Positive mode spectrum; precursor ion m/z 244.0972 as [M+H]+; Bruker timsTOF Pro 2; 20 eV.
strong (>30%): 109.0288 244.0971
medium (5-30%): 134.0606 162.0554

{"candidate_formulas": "C14H13NO3 (+1.6 ppm), C12H15F2NS (+2.5 ppm), C7H10FN7O2 (+7.9 ppm); 17 CHNOPSFCl formulas within 10 ppm", "formula": "C14H13NO3", "fragments": "162.0554 C9H8NO2+, 134.0606 C8H8NO+, 109.0288 C6H5O2+", "smiles": "Cc1ccoc1C(=O)N1CCOc2ccccc21"}
